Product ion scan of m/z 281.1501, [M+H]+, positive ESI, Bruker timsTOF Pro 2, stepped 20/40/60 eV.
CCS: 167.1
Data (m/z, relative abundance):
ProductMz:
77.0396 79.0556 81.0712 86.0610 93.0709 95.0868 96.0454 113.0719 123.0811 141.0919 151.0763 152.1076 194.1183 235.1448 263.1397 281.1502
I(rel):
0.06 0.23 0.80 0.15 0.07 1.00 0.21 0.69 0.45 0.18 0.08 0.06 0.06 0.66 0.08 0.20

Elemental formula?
C14H20N2O4
Annotated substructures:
carboxylic acid, amide
SMILES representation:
Cc1noc(C)c1NC(=O)CC1CCC(C(=O)O)CC1
